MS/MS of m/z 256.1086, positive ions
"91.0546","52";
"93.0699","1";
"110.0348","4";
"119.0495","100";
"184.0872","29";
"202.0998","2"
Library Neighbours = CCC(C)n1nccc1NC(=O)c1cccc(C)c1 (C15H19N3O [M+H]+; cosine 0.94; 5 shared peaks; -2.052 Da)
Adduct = [M+H-NH3]+
Candidate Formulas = C14H16N4O2 (+2.0 ppm), C11H20ClF3N2 (+4.3 ppm), C9H16F4N4O (+6.8 ppm), C10H22ClFN2O3 (-8.9 ppm); 19 CHNOPSFCl formulas within 10 ppm
Formula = C14H16N4O2
Smiles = c1cc(C(=O)Nc2ccn(CCC(N)=O)n2)ccc1C
Instrument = Bruker timsTOF Pro 2
Collision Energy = 40 eV
Ccs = 158.4
